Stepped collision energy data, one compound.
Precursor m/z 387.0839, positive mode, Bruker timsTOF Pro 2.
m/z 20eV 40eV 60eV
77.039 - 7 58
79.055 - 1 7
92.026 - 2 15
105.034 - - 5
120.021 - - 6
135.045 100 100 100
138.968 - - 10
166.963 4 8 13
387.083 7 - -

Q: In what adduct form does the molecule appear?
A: [M+H]+
Q: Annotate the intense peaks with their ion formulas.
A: 166.963 C7H3OS2+; 138.968 C6H3S2+; 135.045 C8H7O2+; 92.026 C6H4O+; 77.039 C6H5+
Q: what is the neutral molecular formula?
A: C19H18N2O3S2
Q: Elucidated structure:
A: COc1ccccc1C(=O)N1CCN(C(=O)c2cc3sccc3s2)CC1
Q: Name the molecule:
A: 1-(2-methoxybenzoyl)-4-{thieno[3,2-b]thiophene-2-carbonyl}piperazine
